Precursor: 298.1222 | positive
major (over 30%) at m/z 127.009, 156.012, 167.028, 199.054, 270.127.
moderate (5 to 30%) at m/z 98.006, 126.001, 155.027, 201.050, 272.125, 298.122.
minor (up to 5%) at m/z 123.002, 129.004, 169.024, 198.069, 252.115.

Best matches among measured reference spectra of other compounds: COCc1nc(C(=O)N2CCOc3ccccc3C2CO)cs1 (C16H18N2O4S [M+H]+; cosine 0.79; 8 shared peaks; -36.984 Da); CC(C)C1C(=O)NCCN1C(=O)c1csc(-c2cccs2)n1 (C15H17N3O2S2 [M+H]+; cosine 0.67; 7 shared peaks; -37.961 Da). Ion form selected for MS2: [M+H]+. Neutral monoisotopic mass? 297.1147. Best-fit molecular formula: C13H19N3O3S. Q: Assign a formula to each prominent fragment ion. 270.127 C12H20N3O2S+; 199.054 C8H11N2O2S+; 167.028 C7H7N2OS+; 156.012 C6H6NO2S+; 155.027 C6H7N2OS+; 127.009 C5H5NOS+; 126.001 C5H4NOS+; 98.006 C4H4NS+. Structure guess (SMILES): COCc1nc(C(=O)N2CCNC(=O)C2C(C)C)cs1. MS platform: Bruker timsTOF Pro 2. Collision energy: 20/40/60 eV combined. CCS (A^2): 167.5.
